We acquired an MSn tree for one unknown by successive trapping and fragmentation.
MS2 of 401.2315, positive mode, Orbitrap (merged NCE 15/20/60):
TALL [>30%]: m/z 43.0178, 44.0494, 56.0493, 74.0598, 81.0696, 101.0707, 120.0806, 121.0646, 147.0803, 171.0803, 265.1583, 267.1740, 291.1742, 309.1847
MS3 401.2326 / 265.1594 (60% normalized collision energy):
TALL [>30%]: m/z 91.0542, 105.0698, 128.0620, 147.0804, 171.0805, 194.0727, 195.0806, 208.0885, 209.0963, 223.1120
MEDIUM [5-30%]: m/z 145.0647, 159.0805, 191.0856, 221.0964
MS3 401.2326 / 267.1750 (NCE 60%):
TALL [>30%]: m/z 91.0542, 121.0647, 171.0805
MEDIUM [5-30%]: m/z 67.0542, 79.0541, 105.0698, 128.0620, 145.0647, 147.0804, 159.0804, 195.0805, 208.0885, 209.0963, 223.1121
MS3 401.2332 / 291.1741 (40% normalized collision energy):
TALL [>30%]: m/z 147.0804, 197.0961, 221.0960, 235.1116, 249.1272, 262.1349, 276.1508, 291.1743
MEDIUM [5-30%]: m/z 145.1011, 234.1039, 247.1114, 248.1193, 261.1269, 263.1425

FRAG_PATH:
C24H33O5+, minus C5H12O4 gives C19H21O+
C24H33O5+, minus C5H10O4 gives C19H23O+
C24H33O5+, minus C3H10O4 gives C21H23O+
ADDUCT: [M+H]+
FORMULA: C24H32O5
CLASS: Pregnane steroids
SMILES: CCC(=O)OC1(C(C)=O)CCC2C3CCC4=CC(=O)C=CC4(C)C3C(O)CC21C
NAME: deprodone propionate
